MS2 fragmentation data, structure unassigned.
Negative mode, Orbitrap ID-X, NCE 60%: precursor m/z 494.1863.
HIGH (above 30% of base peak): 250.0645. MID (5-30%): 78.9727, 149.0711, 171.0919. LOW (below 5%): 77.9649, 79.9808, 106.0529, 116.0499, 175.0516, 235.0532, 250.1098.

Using [M-H]-, the arithmetic 494.1863 + 1.0073 gives 495.1936 Da for M.
There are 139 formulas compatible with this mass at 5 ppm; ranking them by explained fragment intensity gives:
C20H30ClN9O2S +0.8 ppm, 99%
C25H29N5O4S -0.9 ppm, 99%
C16H31FN9O4PS -1.1 ppm, 99%
C19H30N9O3PS +1.2 ppm, 99%
Coverage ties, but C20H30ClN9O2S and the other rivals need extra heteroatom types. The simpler C25H29N5O4S is right (-0.9 ppm; RDBE 14).
Formulas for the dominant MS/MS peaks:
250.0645 C11H12N3O2S-, loss of C14H16N2O2
78.9727 HNO2S-, loss of C25H27N4O2
77.9649 NO2S-, loss of C25H28N4O2
Substructures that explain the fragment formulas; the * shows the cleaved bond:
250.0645 *N(*)S(=O)(=O)c1c(C)nn(-c2ccccc2)c1C
Identified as 1-[(3,5-DIMETHYL-1-PHENYL-1H-PYRAZOL-4-YL)SULFONYL]-N-(4-ACETAMIDOPHENYL)PIPERIDINE-4-CARBOXAMIDE (C25H29N5O4S); SMILES: CC(=O)Nc1ccc(NC(=O)C2CCN(S(=O)(=O)c3c(C)nn(-c4ccccc4)c3C)CC2)cc1
